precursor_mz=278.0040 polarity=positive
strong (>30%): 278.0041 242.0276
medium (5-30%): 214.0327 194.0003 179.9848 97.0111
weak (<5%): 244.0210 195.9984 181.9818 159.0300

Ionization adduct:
[M+H-CH3OH]+
MolecularFormula:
C14H12ClNO3S
Major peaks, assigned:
242.0276 C13H8NO2S+, 214.0327 C12H8NOS+, 194.0003 C9H5ClNO2+, 179.9848 C8H3ClNO2+, 97.0111 C5H5S+
Groups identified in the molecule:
ester, amide, methoxy, benzene ring, thiophene, aryl chloride
Can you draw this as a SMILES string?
COC(=O)c1ccc(Cl)c(NC(=O)Cc2cccs2)c1
MS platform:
Bruker timsTOF Pro 2
CE:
20 eV
CCS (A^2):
157.3
